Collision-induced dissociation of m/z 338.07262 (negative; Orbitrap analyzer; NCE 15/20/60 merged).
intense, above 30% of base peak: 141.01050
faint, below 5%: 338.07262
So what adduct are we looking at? [M-H]-
Molecule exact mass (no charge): 339.0808
Possible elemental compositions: C11H8F3N9O (-1.5 ppm), C16H19ClNO3P (+2.3 ppm), C16H13N5O2S (+2.7 ppm), C15H18ClN3O2S (-2.7 ppm); 47 CHNOPSFCl formulas within 5 ppm
Suggest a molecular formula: C15H18ClN3O2S
Canonical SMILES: s1c(CC)nnc1NC(=O)CCCOc1ccc(Cl)cc1C
